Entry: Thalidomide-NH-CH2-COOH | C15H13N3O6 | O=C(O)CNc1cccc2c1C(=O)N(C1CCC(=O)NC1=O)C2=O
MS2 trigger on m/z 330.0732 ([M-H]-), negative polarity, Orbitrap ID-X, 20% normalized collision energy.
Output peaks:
large: 286.0821. medium: 175.0507	243.0764	189.0662. small: 330.0718.
